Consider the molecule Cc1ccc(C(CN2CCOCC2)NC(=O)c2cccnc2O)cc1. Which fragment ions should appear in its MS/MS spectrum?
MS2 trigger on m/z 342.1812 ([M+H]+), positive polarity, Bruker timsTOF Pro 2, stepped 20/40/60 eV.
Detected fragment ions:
large (> 30 %): 122.0241,204.1391,255.1134,342.1817
medium (5–30 %): 91.0544,94.0290,105.0702,115.0545,117.0703,119.0860,121.0402,130.0666,131.0796,134.0971,158.0972,237.1032
CCS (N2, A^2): 183.9
